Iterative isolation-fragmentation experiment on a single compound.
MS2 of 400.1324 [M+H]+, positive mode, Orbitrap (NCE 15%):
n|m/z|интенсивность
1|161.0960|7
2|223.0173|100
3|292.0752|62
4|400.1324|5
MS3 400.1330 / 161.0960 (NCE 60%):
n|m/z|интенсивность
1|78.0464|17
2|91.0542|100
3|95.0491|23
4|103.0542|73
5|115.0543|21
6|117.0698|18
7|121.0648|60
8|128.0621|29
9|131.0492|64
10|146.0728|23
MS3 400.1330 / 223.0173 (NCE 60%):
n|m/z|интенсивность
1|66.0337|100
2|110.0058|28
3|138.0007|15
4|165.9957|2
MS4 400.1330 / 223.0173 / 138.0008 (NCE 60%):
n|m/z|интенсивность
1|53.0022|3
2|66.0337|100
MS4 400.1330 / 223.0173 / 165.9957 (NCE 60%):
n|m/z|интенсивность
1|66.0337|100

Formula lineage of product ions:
C20H22N3O4S+, minus C9H9N3O3S gives C11H13O+
C20H22N3O4S+, minus C11H15NO gives C9H7N2O3S+, minus C2H3NO gives C7H4NO2S+
Anyone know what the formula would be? C20H21N3O4S. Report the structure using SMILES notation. COc1ccc(C2CCCN2C(=O)c2cc3c(=O)n(C)c(=O)n(C)c3s2)cc1.
